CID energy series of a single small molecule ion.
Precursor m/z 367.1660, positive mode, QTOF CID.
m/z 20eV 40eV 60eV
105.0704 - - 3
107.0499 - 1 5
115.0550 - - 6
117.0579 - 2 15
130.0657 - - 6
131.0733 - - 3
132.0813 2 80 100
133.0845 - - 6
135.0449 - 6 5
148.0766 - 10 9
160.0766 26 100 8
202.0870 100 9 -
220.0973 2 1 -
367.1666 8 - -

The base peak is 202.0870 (C12H12NO2+) when the collision energy is low and 132.0813 (C9H10N+) when it is high.
Question: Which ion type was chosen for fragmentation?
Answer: [M+H]+
Question: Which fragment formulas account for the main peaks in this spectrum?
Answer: 202.0870 C12H12NO2+, 160.0766 C10H10NO+, 148.0766 C9H10NO+, 132.0813 C9H10N+, 117.0579 C8H7N+
Question: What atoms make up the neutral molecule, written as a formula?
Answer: C21H22N2O4
Question: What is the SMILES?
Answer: CN(Cc1ccc(C(=O)O)cc1)C(=O)CCN1C(=O)CCc2ccccc21
